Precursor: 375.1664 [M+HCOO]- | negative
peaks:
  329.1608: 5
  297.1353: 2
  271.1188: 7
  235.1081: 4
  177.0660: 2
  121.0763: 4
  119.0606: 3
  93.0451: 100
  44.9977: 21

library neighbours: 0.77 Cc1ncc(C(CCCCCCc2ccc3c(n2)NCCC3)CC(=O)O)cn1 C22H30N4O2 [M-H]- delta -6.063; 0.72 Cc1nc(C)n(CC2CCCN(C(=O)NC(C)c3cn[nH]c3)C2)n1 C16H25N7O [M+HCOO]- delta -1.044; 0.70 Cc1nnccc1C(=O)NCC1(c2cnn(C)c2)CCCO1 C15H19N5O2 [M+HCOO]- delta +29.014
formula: C17H22N4O3
precursor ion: C18H23N4O5-
fragments: 329.1608 C17H21N4O3-, 271.1188 C14H15N4O2-, 93.0451 C5H5N2-
smiles: COCCOc1cc(CNC(=O)C2CCc3nc[nH]c3C2)ccn1
instrument: Orbitrap ID-X
collision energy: NCE 60%
